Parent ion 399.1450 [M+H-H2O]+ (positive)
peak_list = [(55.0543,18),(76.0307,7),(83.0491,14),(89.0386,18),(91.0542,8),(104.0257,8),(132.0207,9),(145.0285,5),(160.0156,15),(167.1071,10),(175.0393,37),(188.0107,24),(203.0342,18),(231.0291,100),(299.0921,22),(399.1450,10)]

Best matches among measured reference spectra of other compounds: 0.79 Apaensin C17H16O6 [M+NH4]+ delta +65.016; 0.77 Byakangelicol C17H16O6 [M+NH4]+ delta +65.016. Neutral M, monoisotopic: 416.1471. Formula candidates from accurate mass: C13H18F2N10O4 (+0.6 ppm), C13H26F2N6O3S2 (+1.7 ppm), C22H24O8 (+2.8 ppm), C16H17FN10O3 (+3.3 ppm), C12H23ClF2N8O4 (-3.8 ppm); 90 CHNOPSFCl formulas within 5 ppm. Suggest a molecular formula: C22H24O8. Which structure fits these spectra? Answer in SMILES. CC=C(C)C(=O)OC(COc1c2occc2c(OC)c2ccc(=O)oc12)C(C)(C)O. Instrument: Orbitrap ID-X, MSn scans merged into one pseudo-MS2. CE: stepped or merged NCE 15/20/40/60.
